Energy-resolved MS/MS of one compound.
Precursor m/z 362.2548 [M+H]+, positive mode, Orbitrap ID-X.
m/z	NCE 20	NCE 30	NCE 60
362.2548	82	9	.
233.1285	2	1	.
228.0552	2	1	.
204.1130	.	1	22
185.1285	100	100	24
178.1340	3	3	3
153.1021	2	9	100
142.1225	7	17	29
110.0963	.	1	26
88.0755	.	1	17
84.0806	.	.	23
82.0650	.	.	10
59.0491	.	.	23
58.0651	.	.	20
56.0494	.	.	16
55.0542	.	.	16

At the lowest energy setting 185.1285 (C9H17N2O2+) is the base peak; at the highest, 153.1021 (C8H13N2O+) is.
Give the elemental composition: C19H31N5O2. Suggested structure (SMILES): CC(C)c1ncc2c(n1)CN(C(=O)NC1CCN(CCOC)CC1)CC2.
